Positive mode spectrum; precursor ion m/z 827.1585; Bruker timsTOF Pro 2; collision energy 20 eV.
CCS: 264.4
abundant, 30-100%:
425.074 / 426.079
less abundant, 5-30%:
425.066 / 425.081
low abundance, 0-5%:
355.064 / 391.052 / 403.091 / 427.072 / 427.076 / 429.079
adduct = [2M+Na]+
formula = C17H17F3N2O4S
